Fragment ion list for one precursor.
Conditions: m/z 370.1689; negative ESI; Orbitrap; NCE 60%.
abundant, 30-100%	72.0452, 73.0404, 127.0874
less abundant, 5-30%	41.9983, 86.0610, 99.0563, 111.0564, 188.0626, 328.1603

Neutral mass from [M-H]-: 370.1689 + 1.0073 = 371.1762 Da.
My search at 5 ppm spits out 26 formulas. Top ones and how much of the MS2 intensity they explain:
C20H26N3O2P -0.2 ppm, 100%
C21H26ClN3O -0.7 ppm, 100%
C19H22FN5O2 +1.1 ppm, 100%
C16H23F2N5O3 -1.9 ppm, 100%
In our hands C19H22FN5O2 and C20H26N3O2P covered the product ions equally; we went with C19H22FN5O2 (+1.1 ppm, RDBE 11).
With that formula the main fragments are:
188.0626 C10H7FN3-, loss of C9H14N2O2
127.0874 C6H11N2O-, loss of C13H10FN3O
111.0564 C5H7N2O-, loss of C14H14FN3O
99.0563 C4H7N2O-, loss of C15H14FN3O
86.0610 C4H8NO-, loss of C15H13FN4O
73.0404 C2H5N2O-, loss of C17H16FN3O
72.0452 C3H6NO-, loss of C16H15FN4O
41.9983 CNO-, loss of C18H21FN4O; cyanate
Everything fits CC(=O)NCC(=O)NC1CCN(c2ccc(-c3cccc(F)c3)nn2)CC1, a C19H22FN5O2 molecule.
